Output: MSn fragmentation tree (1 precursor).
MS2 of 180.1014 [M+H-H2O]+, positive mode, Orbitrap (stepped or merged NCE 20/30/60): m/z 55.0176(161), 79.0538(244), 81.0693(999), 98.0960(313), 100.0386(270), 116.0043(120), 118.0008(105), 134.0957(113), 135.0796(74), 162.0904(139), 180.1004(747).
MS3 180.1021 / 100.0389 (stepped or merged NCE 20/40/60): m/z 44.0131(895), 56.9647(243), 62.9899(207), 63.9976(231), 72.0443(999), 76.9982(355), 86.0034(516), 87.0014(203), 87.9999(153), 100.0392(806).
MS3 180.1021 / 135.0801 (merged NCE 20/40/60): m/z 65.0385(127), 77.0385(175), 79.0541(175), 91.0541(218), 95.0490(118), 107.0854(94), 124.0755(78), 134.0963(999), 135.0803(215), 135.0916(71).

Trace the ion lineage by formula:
C10H14NO2+, minus CH3NO gives C9H11O+
{"formula": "C10H15NO3", "smiles": "CC(C)(C)c1cnc(CCC(=O)O)o1"}
